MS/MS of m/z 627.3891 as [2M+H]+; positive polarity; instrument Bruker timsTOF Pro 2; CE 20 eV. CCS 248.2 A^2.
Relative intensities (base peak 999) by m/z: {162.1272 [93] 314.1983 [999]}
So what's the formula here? C17H23N5O
Can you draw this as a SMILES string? CCc1ccc2c(c1)CCN(C(=O)NCc1cn(CC)nn1)C2
